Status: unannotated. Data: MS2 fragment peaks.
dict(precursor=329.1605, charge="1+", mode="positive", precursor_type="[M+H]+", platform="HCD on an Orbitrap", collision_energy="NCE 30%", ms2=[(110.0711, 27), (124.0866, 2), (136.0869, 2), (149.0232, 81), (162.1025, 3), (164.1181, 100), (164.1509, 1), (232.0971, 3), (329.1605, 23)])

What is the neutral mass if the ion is [M+H]+? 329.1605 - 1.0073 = 328.1532 Da.
Considering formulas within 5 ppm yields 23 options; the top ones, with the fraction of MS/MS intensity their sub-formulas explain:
C15H22F2N4S -0.3 ppm, 100%
C17H20N4O3 -1.0 ppm, 100%
C12H21ClN8O +1.6 ppm, 99%
Coverage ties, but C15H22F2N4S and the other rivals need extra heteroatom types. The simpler C17H20N4O3 is right (-1.0 ppm; RDBE 10).
Breaking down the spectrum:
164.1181 C9H14N3+, loss of C8H7NO3
149.0232 C8H5O3+, loss of C9H16N4
110.0711 C5H8N3+, loss of C12H13NO3
Confirmed: Cc1cc(N2CCC(NC(=O)c3ccc4c(c3)OCO4)CC2)n[nH]1 (C17H20N4O3).
